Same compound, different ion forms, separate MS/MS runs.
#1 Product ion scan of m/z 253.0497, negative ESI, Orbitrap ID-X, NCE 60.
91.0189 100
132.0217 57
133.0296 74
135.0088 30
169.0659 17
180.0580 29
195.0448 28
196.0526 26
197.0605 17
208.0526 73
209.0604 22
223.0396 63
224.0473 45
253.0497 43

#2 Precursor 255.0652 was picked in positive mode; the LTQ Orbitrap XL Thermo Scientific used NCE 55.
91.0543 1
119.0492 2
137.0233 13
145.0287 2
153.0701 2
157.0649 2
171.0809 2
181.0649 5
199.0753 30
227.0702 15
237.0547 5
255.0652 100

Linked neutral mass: 254.0570 from 253.0497 as [M-H]-, 254.0579 from 255.0652 as [M+H]+
formula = C15H10O4
fragments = from the [M+H]+ precursor, 237.0547 C15H9O3+, 227.0702 C14H11O3+
np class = Shikimates and Phenylpropanoids / Isoflavonoids / Isoflavones
name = daidzein
smiles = O=c1c(-c2ccc(O)cc2)coc2cc(O)ccc12
